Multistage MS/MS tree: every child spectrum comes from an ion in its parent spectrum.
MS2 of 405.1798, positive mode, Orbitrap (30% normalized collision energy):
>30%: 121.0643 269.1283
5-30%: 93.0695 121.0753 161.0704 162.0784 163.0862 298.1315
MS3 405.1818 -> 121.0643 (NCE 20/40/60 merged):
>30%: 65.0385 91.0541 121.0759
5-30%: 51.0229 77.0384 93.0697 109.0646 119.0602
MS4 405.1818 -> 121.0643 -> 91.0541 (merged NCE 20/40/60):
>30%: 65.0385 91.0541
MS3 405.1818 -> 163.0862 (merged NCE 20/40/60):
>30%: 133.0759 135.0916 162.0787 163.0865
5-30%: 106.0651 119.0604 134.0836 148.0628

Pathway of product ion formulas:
C24H25N2O4+ -(C16H16N2O3)-> C8H9O+ -(CH2O)-> C7H7+
C24H25N2O4+ -(C15H14O3)-> C9H11N2O+
Adduct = [M+H]+
Formula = C24H24N2O4
Smiles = Cc1ccc(OCC(=O)Nc2ccc(NC(=O)COc3ccc(C)cc3)cc2)cc1
